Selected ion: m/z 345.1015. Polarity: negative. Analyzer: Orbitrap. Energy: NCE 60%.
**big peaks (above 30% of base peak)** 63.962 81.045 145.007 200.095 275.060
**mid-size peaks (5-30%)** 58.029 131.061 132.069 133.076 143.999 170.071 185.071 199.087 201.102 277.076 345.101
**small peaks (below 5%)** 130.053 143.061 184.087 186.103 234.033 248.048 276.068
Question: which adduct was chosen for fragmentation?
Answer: [M-H]-
Question: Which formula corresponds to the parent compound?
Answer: C16H18N4O3S
Question: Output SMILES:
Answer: Cn1cc(S(=O)(=O)Nc2ccc3c(c2)N(C(=O)C2CC2)CC3)cn1
